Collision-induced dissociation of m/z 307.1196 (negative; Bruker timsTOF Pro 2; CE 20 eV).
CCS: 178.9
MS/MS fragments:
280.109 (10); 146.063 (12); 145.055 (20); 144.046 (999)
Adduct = [M-H]-
Neutral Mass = 308.1273
Formula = C17H16N4O2
Fragments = 144.046 C9H6NO-
Smiles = C(=O)(NC)c1cccnc1NCc1cc(-c2ccccc2)on1
Name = N-methyl-2-{[(5-phenyl-1,2-oxazol-3-yl)methyl]amino}pyridine-3-carboxamide
